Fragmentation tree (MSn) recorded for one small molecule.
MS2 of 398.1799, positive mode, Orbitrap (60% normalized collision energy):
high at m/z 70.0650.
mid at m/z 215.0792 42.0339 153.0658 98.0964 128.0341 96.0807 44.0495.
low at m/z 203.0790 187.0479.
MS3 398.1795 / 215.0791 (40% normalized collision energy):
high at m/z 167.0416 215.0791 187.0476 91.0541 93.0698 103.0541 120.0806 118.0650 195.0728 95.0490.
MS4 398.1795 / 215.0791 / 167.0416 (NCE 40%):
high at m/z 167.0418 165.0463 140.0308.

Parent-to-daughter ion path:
C18H23F3N5O2+, minus C8H13N3O2 gives C10H10F3N2+, minus C2H5F gives C8H5F2N2+
Adduct	[M+H]+
Formula	C18H22F3N5O2
Smiles	Cc1cnc(C(=O)N2CCn3c(C(F)(F)F)nc(C4CCN(C)CC4)c3C2)o1
